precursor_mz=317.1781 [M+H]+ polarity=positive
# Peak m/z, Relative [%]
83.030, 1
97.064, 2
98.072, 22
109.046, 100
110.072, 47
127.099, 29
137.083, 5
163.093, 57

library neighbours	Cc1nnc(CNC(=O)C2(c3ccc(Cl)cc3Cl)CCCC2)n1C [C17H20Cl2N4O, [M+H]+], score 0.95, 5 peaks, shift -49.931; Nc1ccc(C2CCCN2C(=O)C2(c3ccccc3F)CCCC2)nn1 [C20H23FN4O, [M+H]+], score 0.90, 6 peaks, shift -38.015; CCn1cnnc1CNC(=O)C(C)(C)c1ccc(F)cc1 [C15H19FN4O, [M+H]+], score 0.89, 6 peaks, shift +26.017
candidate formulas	C14H22F2N4O2 (-0.8 ppm), C17H21FN4O (+2.8 ppm), C20H20N4 (+6.4 ppm), C12H24N6O2S (+8.5 ppm); 24 CHNOPSFCl formulas within 10 ppm
formula	C17H21FN4O
diagnostic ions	109.046 = fluorobenzyl
smiles	Cn1cnnc1CCNC(=O)C1(c2ccc(F)cc2)CCCC1
name	1-(4-fluorophenyl)-N-[2-(4-methyl-4H-1,2,4-triazol-3-yl)ethyl]cyclopentane-1-carboxamide
instrument	Bruker timsTOF Pro 2
collision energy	40 eV
ccs	176.8
